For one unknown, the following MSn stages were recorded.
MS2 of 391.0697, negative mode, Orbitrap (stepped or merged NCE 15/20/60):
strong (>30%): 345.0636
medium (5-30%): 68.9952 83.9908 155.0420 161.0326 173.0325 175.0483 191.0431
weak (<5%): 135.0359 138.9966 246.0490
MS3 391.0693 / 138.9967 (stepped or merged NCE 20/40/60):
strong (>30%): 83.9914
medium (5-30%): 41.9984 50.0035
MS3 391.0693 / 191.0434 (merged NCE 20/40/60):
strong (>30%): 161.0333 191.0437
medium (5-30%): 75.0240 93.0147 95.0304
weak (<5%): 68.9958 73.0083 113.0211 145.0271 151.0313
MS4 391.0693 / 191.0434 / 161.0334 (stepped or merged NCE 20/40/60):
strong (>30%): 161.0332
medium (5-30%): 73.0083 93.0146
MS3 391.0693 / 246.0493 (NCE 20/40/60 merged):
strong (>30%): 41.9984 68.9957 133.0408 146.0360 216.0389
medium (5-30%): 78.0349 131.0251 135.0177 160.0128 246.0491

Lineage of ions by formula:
C14H14F3N4O4S-, minus C9H11F3N2O3 gives C5H3N2OS-
C14H14F3N4O4S-, minus C7H8N2O3S gives C7H6F3N2O-, minus CH2O gives C6H4F3N2-
C14H14F3N4O4S-, minus C5H7NO2S gives C9H7F3N3O2-
Adduct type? [M+HCOO]-. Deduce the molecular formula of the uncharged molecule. C13H13F3N4O2S. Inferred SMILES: O=C(Cn1nc(C(F)(F)F)c2c1CCOC2)NCc1nccs1.
